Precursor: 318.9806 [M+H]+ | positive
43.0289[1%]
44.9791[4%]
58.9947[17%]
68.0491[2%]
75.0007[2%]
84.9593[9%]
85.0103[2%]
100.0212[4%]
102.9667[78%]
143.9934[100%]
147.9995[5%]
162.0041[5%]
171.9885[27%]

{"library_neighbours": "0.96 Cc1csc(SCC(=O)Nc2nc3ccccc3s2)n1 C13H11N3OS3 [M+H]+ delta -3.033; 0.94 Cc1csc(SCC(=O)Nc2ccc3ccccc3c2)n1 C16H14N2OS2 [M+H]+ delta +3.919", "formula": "C9H10N4OS4", "fragments": "171.9885 C6H6NOS2+; 147.9995 C3H6N3S2+; 143.9934 C5H6NS2+; 100.0212 C4H6NS+; 58.9947 C2H3S+; 44.9791 CHS+", "groups": "amide; thioether; thiazole", "smiles": "CSc1nnc(NC(=O)CSc2nc(C)cs2)s1", "instrument": "Orbitrap ID-X", "collision_energy": "NCE 60"}
